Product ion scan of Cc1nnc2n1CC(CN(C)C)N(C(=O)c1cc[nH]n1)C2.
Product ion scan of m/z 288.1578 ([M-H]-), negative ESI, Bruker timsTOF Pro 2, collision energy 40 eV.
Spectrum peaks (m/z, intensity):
67.0303 12 C3H3N2-
95.0485 37
110.0351 9 C4H4N3O-
148.0526 20
148.0610 5
178.0851 20
193.1083 100 C9H13N4O-
194.1437 10
